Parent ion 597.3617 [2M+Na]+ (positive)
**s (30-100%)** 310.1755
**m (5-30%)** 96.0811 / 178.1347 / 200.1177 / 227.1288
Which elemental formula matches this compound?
C14H21N7
Assigned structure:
Cc1cnn(CC2CCCN2Cc2nnnn2C2CC2)c1
MS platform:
Bruker timsTOF Pro 2
Which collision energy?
stepped 20/40/60 eV
Collision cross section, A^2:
235.6
